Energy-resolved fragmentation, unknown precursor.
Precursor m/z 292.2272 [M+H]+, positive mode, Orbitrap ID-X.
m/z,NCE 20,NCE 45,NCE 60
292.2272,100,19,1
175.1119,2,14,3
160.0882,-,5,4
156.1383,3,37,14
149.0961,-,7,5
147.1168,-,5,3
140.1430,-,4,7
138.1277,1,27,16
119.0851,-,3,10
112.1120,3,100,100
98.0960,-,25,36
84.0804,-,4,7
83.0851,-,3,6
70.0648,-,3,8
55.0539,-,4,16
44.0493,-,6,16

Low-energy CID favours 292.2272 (C18H30NO2+), whereas high-energy CID favours 112.1120 (C7H14N+).
Assign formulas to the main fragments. 175.1119 C12H15O+; 156.1383 C9H18NO+; 138.1277 C9H16N+; 119.0851 C9H11+; 112.1120 C7H14N+; 98.0960 C6H12N+; 55.0539 C4H7+; 44.0493 C2H6N+. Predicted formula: C18H29NO2. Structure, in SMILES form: Cc1cc(C)c(C)c(OCC(O)CN2CCCCC2C)c1.
